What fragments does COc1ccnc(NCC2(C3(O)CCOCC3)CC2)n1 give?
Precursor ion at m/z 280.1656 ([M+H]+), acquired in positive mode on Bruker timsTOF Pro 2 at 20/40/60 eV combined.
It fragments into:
| m/z | rel. int. | ion |
|---|---|---|
| 262.155 | 100 | C14H20N3O2+ |
| 164.082 | 33 | C8H10N3O+ |
| 109.040 | 29 | C5H5N2O+ |
| 126.066 | 25 | C5H8N3O+ |
| 138.066 | 25 | C6H8N3O+ |
| 137.096 | 13 | C9H13O+ |
| 91.055 | 10 | C7H7+ |
| 77.038 | 8 | C6H5+ |
Collision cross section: 162.8
